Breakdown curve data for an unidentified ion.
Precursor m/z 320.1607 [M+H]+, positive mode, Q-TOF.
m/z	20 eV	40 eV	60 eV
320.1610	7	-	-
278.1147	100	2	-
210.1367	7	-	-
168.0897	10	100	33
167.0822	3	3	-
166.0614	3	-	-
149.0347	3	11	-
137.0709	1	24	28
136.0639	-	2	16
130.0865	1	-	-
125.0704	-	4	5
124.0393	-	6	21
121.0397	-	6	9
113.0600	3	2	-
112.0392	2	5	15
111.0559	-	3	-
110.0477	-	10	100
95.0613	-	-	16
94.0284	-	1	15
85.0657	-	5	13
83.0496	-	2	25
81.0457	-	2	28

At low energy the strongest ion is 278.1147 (C13H16N3O4+), but at high energy 110.0477 (C5H6N2O+) outgrows it.
1. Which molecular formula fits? C16H21N3O4
2. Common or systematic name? 3-{[5-(oxan-3-yl)-1,3,4-oxadiazol-2-yl]methoxy}-2-(propan-2-yloxy)pyridine
3. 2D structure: CC(C)Oc1ncccc1OCc1nnc(C2CCCOC2)o1
